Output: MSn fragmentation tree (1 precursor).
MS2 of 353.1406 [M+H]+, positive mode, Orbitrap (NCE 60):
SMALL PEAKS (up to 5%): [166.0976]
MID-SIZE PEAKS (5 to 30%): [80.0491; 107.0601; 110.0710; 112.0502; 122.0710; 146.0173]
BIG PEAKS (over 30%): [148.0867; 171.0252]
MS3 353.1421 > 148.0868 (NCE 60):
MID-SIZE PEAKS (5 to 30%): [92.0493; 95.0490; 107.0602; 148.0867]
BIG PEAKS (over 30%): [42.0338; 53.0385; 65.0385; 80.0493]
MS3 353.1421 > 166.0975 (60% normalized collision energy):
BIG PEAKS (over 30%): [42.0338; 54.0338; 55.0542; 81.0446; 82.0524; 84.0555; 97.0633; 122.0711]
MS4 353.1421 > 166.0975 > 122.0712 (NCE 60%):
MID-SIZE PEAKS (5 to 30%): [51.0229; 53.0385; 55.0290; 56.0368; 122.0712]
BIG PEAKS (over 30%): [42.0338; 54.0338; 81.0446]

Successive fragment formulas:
C16H19F2N4O3+ -(C8H9F2NO3)-> C8H10N3+
C16H19F2N4O3+ -(C8H7F2NO2)-> C8H12N3O+ -(C2H4O)-> C6H8N3+
- Give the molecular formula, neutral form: C16H18F2N4O3
- SMILES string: COc1ccc(F)c(C(=O)NCC2CCC(c3n[nH]c(C)n3)O2)c1F
